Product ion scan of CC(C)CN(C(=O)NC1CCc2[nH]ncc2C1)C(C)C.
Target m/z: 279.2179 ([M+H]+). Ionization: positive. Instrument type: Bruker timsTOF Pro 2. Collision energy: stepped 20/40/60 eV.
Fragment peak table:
masses = [77.0398,80.0508,94.0662,100.0766,104.0501,116.1441,121.0771,138.1031,142.1234,164.0828,279.2185]
heights = [6,3,17,16,3,100,56,3,24,18,70]
ann = ["","C5H6N+","C6H8N+","C5H10NO+","C7H6N+","C7H18N+","C7H9N2+","C7H12N3+","C8H16NO+","C8H10N3O+","C15H27N4O+"]
CCS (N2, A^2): 167.4
